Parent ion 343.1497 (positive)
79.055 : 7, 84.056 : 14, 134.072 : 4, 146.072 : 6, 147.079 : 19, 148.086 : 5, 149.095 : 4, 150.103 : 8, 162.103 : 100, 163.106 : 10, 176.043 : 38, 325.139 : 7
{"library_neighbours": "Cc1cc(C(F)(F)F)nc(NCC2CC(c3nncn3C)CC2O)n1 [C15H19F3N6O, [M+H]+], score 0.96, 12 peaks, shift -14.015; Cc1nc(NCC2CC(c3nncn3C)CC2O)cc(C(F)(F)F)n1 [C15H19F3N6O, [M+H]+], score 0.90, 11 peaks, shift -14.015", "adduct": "[M+H]+", "formula": "C14H17F3N6O", "fragments": "176.043 C6H5F3N3+, 162.103 C9H12N3+, 150.103 C8H12N3+, 84.056 C3H6N3+, 79.055 C6H7+", "smiles": "Cn1cnnc1C1CC(O)C(CNc2nccc(C(F)(F)F)n2)C1", "instrument": "Bruker timsTOF Pro 2", "collision_energy": "40 eV", "ccs": "176.8"}
